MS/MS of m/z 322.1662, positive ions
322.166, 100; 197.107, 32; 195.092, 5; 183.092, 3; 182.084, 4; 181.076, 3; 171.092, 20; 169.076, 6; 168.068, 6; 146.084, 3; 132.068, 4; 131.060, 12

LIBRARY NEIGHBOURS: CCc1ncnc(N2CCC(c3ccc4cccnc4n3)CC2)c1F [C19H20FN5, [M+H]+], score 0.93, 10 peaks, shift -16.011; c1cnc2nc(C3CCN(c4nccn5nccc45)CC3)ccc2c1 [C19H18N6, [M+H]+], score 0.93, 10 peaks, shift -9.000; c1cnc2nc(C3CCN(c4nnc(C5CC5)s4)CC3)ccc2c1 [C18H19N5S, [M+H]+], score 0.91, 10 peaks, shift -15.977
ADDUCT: [M+H]+
NEUTRAL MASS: 321.1590
CANDIDATE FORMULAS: C18H19N5O (-0.1 ppm), C14H24FNO6 (+0.5 ppm), C10H21ClFN9 (-1.0 ppm), C18H27NS2 (+1.3 ppm), C15H25F2NO2S (+4.7 ppm); 13 CHNOPSFCl formulas within 5 ppm
FORMULA: C18H19N5O
FRAGMENTS: 197.107 C13H13N2+; 195.092 C13H11N2+; 182.084 C12H10N2+; 171.092 C11H11N2+; 169.076 C11H9N2+; 168.068 C11H8N2+; 132.068 C8H8N2+; 131.060 C8H7N2+
RDBE: 12
SMILES: COc1cc(N2CCC(c3ccc4cccnc4n3)CC2)ncn1
INSTRUMENT: Orbitrap ID-X
COLLISION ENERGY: stepped or merged NCE 15/20/45/60
